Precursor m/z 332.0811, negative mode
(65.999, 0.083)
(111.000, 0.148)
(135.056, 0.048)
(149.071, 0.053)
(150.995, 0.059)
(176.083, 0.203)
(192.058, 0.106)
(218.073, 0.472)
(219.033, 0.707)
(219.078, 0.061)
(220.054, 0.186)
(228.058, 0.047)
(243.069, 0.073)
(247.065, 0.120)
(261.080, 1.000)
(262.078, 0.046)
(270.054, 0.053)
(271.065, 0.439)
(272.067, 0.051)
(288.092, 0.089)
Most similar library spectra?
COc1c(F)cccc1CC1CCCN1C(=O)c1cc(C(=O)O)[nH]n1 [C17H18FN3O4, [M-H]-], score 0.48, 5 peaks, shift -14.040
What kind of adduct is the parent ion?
[M-H]-
Possible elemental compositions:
C15H8FN9 (-0.9 ppm), C16H16ClN3O3 (+1.1 ppm), C14H12FN5O4 (+3.1 ppm), C11H16FN5O4S (-7.0 ppm), C19H12FN3O2 (-8.9 ppm); 74 CHNOPSFCl formulas within 10 ppm
Give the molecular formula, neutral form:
C16H16ClN3O3
Interpreted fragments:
288.092 C15H15ClN3O-, 271.065 C15H12ClN2O-, 220.054 C12H11ClNO-, 192.058 C11H11ClN-, 176.083 C9H10N3O-, 150.995 C8H4ClO-, 149.071 C8H9N2O-, 111.000 C6H4Cl-
Structural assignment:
N1(C(=O)c2cc(C(=O)O)[nH]n2)CCCCC1c1ccc(Cl)cc1
Chemical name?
3-[2-(4-chlorophenyl)piperidine-1-carbonyl]-1H-pyrazole-5-carboxylic acid
Instrument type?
Bruker timsTOF Pro 2
Energy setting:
40 eV
Collision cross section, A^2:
180.9
